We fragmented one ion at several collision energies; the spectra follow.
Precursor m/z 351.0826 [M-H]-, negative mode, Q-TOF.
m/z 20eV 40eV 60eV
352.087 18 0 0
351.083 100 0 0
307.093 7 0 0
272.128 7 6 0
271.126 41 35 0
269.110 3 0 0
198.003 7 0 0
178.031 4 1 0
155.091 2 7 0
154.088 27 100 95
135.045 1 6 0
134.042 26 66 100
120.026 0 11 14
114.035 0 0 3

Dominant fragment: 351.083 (C16H16FN2O4S-) at low energy, 134.042 (C8H5FN-) at high energy.
fragments	154.088 C8H12NO2-; 134.042 C8H5FN-; 120.026 C7H3FN-
formula	C16H17FN2O4S
smiles	N#Cc1cc(F)ccc1CS(=O)(=O)N1CC2CCCC2C1C(=O)O
